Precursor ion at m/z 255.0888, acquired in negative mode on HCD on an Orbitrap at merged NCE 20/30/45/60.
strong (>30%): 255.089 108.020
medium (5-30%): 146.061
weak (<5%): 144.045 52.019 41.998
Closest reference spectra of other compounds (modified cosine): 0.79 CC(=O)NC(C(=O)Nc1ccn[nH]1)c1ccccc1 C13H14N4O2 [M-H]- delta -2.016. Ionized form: [M-H]-. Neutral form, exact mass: 256.0960. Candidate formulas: C13H12N4O2 (+0.2 ppm), C10H21FO2S2 (-2.4 ppm), C10H16ClF3N2 (+2.6 ppm), C10H13FN4O3 (-4.3 ppm); 9 CHNOPSFCl formulas within 5 ppm. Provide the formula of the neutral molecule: C13H12N4O2. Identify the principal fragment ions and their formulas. 146.061 C9H8NO-; 108.020 C4H2N3O-; 52.019 C3H2N-. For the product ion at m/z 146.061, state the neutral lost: C4H3N3O. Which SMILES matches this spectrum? O=C1CCc2cc(C(=O)Nc3ccn[nH]3)ccc2N1.
